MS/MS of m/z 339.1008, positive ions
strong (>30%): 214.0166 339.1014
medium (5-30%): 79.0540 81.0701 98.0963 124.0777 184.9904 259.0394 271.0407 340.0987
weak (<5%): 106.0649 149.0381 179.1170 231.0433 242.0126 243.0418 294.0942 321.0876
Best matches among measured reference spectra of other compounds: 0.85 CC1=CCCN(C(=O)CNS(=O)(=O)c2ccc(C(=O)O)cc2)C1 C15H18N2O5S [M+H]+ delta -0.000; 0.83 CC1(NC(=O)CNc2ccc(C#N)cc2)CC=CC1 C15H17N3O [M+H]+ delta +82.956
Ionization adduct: [M+H]+
Molecular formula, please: C15H18N2O5S
Main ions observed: 259.0394 C9H11N2O5S+, 214.0166 C8H8NO4S+, 184.9904 C7H5O4S+, 98.0963 C6H12N+, 81.0701 C6H9+
Deduced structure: O=C(O)c1ccc(S(=O)(=O)NCC(=O)N2CCC3CC3C2)cc1
MS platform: Bruker timsTOF Pro 2
CE: 20 eV
Collision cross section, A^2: 181.1
